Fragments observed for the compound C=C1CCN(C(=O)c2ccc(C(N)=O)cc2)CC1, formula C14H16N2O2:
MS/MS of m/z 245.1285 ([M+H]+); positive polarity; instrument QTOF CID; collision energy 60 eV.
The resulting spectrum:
**Large [over 30%]** 75.0232	103.0182
**Medium [5 to 30%]** 65.0390	74.0153	77.0391	92.0501	120.0441	148.0395
**Small [up to 5%]** 79.0539	116.0494
